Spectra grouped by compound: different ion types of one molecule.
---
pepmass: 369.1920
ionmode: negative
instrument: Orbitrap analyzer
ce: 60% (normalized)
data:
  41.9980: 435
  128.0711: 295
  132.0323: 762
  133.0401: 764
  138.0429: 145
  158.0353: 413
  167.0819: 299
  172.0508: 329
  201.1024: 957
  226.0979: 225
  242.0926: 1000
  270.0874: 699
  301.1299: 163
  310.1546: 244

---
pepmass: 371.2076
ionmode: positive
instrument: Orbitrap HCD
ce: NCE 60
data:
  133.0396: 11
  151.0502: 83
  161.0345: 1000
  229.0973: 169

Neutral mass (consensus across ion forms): 370.1993 from 369.1920 as [M-H]-; 370.2003 from 371.2076 as [M+H]+
From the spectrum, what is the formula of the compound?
C20H26N4O3
Determine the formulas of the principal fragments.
from the [M-H]- precursor, 270.0874 C14H12N3O3-; 242.0926 C13H12N3O2-; 201.1024 C12H13N2O-; 133.0401 C7H5N2O-; 132.0323 C7H4N2O-
Q: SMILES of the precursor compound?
CNC(=O)C1CCCCN1C(=O)c1ccc2c(c1)[nH]c(=O)n2C1CCCC1
